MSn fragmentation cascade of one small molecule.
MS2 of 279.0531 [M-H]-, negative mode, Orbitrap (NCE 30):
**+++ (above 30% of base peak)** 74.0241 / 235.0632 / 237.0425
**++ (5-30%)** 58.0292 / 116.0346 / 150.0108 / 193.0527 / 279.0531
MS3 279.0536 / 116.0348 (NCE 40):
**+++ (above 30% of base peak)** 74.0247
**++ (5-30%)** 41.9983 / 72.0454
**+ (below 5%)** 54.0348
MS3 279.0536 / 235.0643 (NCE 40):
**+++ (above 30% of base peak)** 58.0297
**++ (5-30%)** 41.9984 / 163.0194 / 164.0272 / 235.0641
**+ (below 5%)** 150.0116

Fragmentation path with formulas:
C13H12ClN2O3-, minus C9H6ClN gives C4H6NO3-
C13H12ClN2O3-, minus CO2 gives C12H12ClN2O-
Question: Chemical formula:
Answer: C13H13ClN2O3
Question: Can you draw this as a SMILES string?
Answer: CC(=O)NC(Cc1c[nH]c2c(Cl)cccc12)C(=O)O
